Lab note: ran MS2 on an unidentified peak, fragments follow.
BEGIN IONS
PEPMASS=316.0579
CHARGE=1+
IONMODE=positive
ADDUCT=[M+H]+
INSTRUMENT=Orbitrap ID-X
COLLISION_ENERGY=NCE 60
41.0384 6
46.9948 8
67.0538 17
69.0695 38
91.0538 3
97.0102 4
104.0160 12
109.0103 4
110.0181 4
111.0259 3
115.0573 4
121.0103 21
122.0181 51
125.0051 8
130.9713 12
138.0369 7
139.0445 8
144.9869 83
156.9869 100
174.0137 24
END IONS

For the [M+H]+ case the neutral comes to 316.0579 - 1.0073 = 315.0506 Da.
38 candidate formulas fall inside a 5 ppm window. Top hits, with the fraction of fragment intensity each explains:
C10H16F2NO4PS +0.2 ppm, 100%
C14H15ClFNO2S +3.2 ppm, 100%
C13H15FNO3PS +3.8 ppm, 100%
C14H18ClNOS2 -3.8 ppm, 100%
Fragment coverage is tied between C14H18ClNOS2 and C10H16F2NO4PS; the assignment is C14H18ClNOS2 (-3.8 ppm, RDBE 6).
So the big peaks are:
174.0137 C7H9ClNS+, loss of C7H10OS
156.9869 C7H6ClS+, loss of C7H13NOS
144.9869 C6H6ClS+, loss of C8H13NOS
122.0181 C7H6S+, loss of C7H13ClNOS
69.0695 C5H9+, loss of C9H10ClNOS2
Bond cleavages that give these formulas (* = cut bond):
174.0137 *N1CCc2sc(Cl)cc2C1
156.9869 *CCc1sc(Cl)cc1C*
69.0695 *C1CCCC1
It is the C14H18ClNOS2 compound drawn as O=C(CSC1CCCC1)N1CCc2sc(Cl)cc2C1.
